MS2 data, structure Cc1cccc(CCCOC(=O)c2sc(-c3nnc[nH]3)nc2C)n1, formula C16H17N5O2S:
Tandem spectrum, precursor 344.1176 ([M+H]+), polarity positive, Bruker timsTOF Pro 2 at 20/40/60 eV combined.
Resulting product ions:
(79.0543 28)
(92.0496 36) = C6H6N+
(106.0655 104) = C7H8N+
(134.0971 1000) = C9H12N+
(165.0236 42) = C6H5N4S+
(167.0395 53) = C6H7N4S+
(193.0185 86) = C7H5N4OS+
(344.1186 77) = C16H18N5O2S+
